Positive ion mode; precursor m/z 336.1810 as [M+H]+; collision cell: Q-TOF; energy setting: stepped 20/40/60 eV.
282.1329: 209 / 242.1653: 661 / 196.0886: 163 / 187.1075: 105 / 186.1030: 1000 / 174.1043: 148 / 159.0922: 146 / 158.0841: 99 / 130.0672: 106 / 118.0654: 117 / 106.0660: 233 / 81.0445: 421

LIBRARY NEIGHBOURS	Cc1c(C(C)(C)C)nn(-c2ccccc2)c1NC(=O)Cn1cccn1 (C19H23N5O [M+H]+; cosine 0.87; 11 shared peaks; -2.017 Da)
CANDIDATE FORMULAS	C11H22F5N5O (-2.2 ppm), C19H21N5O (-2.6 ppm), C13H25F4NO4 (+5.2 ppm), C17H26N3O2P (-7.6 ppm), C13H23F2N5O3 (-9.5 ppm); 28 CHNOPSFCl formulas within 10 ppm
FORMULA	C19H21N5O
SMILES	c1(N2CCN(Cc3cc(C)on3)CC2)ccnc(-c2ccccc2)n1
NAME	4-{4-[(5-methyl-1,2-oxazol-3-yl)methyl]piperazin-1-yl}-2-phenylpyrimidine
